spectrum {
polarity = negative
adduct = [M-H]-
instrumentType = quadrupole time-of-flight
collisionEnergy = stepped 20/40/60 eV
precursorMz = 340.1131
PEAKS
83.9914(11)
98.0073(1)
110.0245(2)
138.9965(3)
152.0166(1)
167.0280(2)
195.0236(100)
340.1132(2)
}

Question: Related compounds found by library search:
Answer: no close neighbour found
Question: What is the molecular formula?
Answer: C18H19N3O2S
Question: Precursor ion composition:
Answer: C18H18N3O2S-
Question: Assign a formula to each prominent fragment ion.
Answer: 195.0236 C8H7N2O2S-; 83.9914 C3H2NS-
Question: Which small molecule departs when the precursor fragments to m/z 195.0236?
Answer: C10H11N
Question: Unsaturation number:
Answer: 11
Question: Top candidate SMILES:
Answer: O=C(NCc1nccs1)C1CC(=O)N(c2ccc3c(c2)CCC3)C1
